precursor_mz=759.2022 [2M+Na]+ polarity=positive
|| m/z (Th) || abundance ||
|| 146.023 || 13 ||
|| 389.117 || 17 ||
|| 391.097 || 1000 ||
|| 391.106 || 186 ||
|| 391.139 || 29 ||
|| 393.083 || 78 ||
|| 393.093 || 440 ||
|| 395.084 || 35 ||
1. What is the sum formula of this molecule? C16H21ClN4O2S
2. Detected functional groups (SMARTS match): amide; tertiary amine; piperidine; thiophene; aryl chloride
3. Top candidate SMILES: C1CC(c2nc(C)no2)CCN1CC(=O)N(C)Cc1ccc(Cl)s1
4. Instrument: Bruker timsTOF Pro 2
5. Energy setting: 40 eV
6. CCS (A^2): 261.4
